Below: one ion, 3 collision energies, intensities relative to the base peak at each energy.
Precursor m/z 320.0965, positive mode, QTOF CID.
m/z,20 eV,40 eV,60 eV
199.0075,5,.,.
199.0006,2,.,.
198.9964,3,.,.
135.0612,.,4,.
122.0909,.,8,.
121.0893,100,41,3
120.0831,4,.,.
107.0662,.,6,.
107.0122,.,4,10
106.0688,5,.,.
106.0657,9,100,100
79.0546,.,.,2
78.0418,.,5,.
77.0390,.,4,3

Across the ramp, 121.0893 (C8H11N+) is the base peak at the low end and 106.0657 (C7H8N+) at the high end.
{"adduct": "[M+H]+", "fragments": "121.0893 C8H11N+; 106.0657 C7H8N+", "formula": "C16H17NO4S", "smiles": "c1(S(=O)(=O)N(CC)c2ccccc2)ccc2c(c1)OCCO2"}
